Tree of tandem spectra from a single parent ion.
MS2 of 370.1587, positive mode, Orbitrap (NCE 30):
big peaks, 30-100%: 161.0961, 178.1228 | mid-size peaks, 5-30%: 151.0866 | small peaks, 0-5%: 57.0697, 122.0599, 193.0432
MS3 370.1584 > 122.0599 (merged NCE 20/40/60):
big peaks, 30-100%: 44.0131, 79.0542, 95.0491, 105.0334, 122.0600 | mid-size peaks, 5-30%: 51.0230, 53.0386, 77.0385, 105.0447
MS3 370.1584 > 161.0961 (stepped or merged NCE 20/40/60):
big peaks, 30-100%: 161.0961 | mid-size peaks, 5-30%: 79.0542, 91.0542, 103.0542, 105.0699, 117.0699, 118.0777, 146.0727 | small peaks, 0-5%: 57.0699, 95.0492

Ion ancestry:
C20H24N3O2S+ -(C13H16N2OS)-> C7H8NO+
C20H24N3O2S+ -(C9H11N3OS)-> C11H13O+
1. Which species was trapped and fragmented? [M+H]+
2. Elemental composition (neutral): C20H23N3O2S
3. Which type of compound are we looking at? Benzenoids > Benzene and substituted derivatives > N-phenylthioureas
4. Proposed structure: CC(=O)Nc1ccc(NC(=S)NC(=O)c2ccc(C(C)(C)C)cc2)cc1
5. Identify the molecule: Tenovin-1
